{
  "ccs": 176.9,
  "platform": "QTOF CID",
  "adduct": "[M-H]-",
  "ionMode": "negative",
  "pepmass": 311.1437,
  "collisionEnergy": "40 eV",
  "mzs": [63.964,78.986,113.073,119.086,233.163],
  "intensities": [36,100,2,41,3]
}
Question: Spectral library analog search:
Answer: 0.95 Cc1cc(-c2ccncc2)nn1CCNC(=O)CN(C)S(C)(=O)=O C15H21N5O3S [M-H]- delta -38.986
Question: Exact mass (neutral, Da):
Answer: 312.1508
Question: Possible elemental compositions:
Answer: C13H18F2N6O (-0.1 ppm), C15H24N2O3S (+0.7 ppm), C13H26FO5P (+2.5 ppm), C18H20F4 (+2.8 ppm); 35 CHNOPSFCl formulas within 10 ppm
Question: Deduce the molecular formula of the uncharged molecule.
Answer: C15H24N2O3S
Question: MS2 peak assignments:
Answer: 233.163 C14H21N2O-; 119.086 C9H11-; 78.986 CH3O2S-; 63.964 O2S-
Question: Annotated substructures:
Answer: amide, sulfonamide, benzene ring
Question: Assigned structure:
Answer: Cc1ccc(CC(C)NC(=O)CN(C)S(C)(=O)=O)c(C)c1
